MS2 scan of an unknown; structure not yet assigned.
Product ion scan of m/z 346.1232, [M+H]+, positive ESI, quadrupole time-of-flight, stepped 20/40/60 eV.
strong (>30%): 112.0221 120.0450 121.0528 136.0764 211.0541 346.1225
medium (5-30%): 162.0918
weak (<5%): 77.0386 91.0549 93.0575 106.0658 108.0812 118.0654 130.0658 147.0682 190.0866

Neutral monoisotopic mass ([M+H]+): 346.1232 - 1.0073 = 345.1159 Da
Even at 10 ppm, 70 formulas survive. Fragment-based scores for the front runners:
C14H20FN3O4S +0.2 ppm, 100%
C12H14F3N7O2 -0.5 ppm, 100%
C10H19N9OS2 +1.5 ppm, 100%
C17H19N3O3S +3.5 ppm, 100%
C15H16FN7S -3.7 ppm, 100%
Fragments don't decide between C17H19N3O3S and C12H14F3N7O2 here. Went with C17H19N3O3S (+3.5 ppm, RDBE 10).
Which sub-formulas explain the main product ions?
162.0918 C10H12NO+, loss of C7H8N2O2S
136.0764 C8H10NO+, loss of C9H10N2O2S
130.0658 C9H8N+, loss of C8H12N2O3S
121.0528 C7H7NO+, loss of C10H13N2O2S
120.0450 C7H6NO+, loss of C10H14N2O2S
112.0221 C5H6NS+, loss of C12H14N2O3
93.0575 C6H7N+, loss of C11H13N2O3S
Parts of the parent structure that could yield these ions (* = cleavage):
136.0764 *CN(*)c1ccccc1OC
121.0528 *N(*)c1ccccc1OC
120.0450 *N(*)c1ccccc1OC
112.0221 *Cc1nc(C)cs1
The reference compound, COc1ccccc1N1CC(C(=O)NCc2nc(C)cs2)CC1=O, has the formula C17H19N3O3S.
Stereochemistry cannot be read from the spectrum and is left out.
